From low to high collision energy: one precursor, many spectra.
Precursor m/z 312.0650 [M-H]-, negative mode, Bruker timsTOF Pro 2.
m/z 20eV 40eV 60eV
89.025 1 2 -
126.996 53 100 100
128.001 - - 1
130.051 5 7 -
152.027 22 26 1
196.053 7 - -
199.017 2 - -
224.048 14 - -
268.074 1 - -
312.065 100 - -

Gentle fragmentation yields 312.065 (C14H15ClNO5-) as the main ion, while stronger fragmentation makes 126.996 (C6H4ClO-) the main ion.
Identify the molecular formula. C14H16ClNO5. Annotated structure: CC(Oc1ccc(Cl)cc1)C(=O)N1CCOC(C(=O)O)C1.
